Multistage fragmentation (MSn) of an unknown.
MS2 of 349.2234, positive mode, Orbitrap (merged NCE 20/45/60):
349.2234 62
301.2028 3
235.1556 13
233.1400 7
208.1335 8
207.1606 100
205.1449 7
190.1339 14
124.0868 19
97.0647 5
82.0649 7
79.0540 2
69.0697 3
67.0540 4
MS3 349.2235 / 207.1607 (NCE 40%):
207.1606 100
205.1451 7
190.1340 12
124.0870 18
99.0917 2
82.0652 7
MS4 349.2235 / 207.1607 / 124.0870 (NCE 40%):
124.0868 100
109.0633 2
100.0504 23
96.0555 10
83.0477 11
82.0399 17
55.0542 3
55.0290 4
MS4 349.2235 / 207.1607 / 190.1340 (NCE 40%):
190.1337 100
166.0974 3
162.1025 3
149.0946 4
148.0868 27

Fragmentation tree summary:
C18H29N4O3+, minus C7H10O3 gives C11H19N4+, minus C5H9N gives C6H10N3+
C18H29N4O3+, minus C7H10O3 gives C11H19N4+, minus H3N gives C11H16N3+
adduct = [M+H]+
formula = C18H28N4O3
smiles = C1CCCn2c1nnc2C1CCN(C(=O)C(O)C2CCOCC2)CC1
name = 2-hydroxy-2-(oxan-4-yl)-1-(4-{5H,6H,7H,8H-[1,2,4]triazolo[4,3-a]pyridin-3-yl}piperidin-1-yl)ethan-1-one
